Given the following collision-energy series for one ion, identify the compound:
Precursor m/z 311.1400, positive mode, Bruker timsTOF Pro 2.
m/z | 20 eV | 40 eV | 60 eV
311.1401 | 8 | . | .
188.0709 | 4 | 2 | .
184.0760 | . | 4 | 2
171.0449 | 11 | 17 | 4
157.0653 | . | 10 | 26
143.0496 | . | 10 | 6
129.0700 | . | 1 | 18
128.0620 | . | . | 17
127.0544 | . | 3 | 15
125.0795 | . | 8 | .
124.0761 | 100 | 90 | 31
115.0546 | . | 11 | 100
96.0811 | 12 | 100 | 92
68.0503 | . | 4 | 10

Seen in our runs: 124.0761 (C7H10NO+) tops the low-energy scan, 115.0546 (C9H7+) tops the high-energy scan.
adduct: [M+H]+
fragments: 171.0449 C11H7O2+, 143.0496 C10H7O+, 129.0700 C10H9+, 128.0620 C10H8+, 127.0544 C10H7+, 124.0761 C7H10NO+, 115.0546 C9H7+, 96.0811 C6H10N+
formula: C18H18N2O3
smiles: O=C(NC1CC(=O)N(C2CC2)C1)c1cccc(-c2ccoc2)c1
